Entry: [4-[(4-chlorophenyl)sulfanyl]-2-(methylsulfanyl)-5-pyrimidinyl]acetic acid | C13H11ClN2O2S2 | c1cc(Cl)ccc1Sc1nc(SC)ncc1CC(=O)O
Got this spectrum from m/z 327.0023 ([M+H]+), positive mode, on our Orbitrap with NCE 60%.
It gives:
strong (>30%): 205.983 [C10H5ClNS+] 100.039 82.029 155.027 [C6H7N2OS+] 280.997 [C12H10ClN2S2+] 249.025 54.034 246.028 [C12H10N2S2+] 180.987
medium (5-30%): 245.020 [C12H9N2S2+] 142.972 [C6H4ClS+] 74.006 55.018 251.004 [C11H8ClN2OS+] 110.006 [C5H4NS+] 200.040 [C11H8N2S+]
